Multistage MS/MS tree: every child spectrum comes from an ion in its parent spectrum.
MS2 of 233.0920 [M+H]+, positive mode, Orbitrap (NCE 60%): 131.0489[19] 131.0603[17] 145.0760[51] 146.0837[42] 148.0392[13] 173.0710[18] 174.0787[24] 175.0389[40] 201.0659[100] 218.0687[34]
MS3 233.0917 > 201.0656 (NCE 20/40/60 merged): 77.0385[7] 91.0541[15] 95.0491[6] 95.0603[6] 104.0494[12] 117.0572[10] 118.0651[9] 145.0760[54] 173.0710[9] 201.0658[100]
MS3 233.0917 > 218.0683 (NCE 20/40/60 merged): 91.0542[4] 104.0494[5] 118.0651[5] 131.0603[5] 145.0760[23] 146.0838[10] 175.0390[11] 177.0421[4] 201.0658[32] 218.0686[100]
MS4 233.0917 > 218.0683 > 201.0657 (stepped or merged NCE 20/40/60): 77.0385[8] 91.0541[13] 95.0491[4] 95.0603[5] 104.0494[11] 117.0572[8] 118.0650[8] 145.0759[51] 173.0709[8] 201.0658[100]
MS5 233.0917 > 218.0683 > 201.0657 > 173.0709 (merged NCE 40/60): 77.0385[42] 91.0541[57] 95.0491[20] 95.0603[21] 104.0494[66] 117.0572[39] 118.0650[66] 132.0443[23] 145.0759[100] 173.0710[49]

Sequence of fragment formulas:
C12H13N2O3+ -(CH4O)-> C11H9N2O2+
C12H13N2O3+ -(CH3)-> C11H10N2O3+ -(HO)-> C11H9N2O2+ -(CO)-> C10H9N2O+
FORMULA: C12H12N2O3
SMILES: COc1ccc(C(=O)O)cc1-c1ccn(C)n1
NAME: 4-methoxy-3-(1-methyl-1H-pyrazol-3-yl)benzoic acid
